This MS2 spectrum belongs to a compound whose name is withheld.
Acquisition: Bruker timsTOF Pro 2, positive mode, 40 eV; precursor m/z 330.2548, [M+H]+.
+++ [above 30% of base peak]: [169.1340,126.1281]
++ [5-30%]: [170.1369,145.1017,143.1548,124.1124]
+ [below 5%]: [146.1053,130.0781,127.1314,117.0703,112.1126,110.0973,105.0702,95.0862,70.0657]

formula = C20H31N3O
name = 1-[(1-methylazepan-3-yl)methyl]-3-[(1r,3r)-3-(2-methylphenyl)cyclobutyl]urea
smiles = Cc1ccccc1C1CC(NC(=O)NCC2CCCCN(C)C2)C1
